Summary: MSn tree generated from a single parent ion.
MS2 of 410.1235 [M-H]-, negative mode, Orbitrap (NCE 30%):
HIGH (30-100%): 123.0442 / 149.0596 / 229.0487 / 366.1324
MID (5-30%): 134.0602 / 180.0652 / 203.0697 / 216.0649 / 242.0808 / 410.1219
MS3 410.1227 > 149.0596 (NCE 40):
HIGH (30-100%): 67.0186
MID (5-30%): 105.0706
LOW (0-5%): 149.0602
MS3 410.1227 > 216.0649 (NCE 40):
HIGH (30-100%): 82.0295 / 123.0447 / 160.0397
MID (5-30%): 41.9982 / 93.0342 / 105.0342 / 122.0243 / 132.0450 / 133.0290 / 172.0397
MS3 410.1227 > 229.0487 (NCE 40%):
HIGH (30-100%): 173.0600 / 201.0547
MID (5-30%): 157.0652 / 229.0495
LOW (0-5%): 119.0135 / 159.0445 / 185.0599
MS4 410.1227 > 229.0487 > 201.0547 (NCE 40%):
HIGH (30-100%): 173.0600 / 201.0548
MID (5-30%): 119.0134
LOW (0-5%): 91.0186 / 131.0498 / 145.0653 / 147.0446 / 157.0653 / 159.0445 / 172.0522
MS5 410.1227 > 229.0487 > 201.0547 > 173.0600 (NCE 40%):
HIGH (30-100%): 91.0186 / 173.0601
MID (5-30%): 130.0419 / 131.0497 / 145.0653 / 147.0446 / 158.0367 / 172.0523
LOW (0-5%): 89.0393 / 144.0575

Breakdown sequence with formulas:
C22H20NO7- -(C13H11NO5)-> C9H9O2-
Top-ranked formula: C22H21NO7. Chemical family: Carboxylic acids and derivatives / Amino acids, peptides, and analogues. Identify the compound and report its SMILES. Cc1cc(O)c2c(C)c(CC(=O)NC(Cc3ccc(O)cc3)C(=O)O)c(=O)oc2c1. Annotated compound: EiM07-29502.
